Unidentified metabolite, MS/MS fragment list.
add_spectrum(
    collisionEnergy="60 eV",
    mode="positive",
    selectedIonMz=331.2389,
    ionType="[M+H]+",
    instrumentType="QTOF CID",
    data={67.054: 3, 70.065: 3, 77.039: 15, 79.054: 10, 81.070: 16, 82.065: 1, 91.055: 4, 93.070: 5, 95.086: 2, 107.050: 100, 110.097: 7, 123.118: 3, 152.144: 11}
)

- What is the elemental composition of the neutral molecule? C20H30N2O2
- Structure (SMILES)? CN(C)C1CCC2(CC1)CCN(C(=O)Cc1ccc(O)cc1)CC2
- What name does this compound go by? 1-[9-(dimethylamino)-3-azaspiro[5.5]undecan-3-yl]-2-(4-hydroxyphenyl)ethan-1-one
